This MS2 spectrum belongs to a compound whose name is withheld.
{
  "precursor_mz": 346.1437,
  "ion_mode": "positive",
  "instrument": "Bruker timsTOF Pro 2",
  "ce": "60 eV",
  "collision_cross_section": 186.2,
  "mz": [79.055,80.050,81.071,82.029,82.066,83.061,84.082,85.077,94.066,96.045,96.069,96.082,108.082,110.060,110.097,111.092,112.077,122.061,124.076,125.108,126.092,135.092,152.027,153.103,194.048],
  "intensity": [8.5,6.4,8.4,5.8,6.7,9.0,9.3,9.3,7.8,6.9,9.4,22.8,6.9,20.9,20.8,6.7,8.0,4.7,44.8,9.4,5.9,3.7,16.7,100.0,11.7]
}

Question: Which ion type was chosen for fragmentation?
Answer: [M+H]+
Question: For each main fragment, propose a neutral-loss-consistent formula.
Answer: 153.103 C8H13N2O+, 124.076 C7H10NO+, 110.097 C7H12N+, 110.060 C6H8NO+, 96.082 C6H10N+
Question: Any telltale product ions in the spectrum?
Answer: 84.082 = tetrahydropyridinium (piperidine type)
Question: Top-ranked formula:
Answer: C17H20ClN5O
Question: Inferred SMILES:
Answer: Cn1c(CN2CCCC3C(=O)NCC32)nnc1-c1ccc(Cl)cc1
